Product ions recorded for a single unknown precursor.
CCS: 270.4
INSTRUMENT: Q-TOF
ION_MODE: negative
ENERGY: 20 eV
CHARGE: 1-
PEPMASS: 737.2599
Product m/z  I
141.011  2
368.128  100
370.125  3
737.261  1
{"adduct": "[2M-H]-", "precursor_ion": "C36H47Cl2N2O10-", "fragments": "368.128 C18H23ClNO5-", "formula": "C18H24ClNO5", "smiles": "Cc1cc(Cl)ccc1OC(C)C(=O)N(CCC(=O)O)C1CCOCC1"}
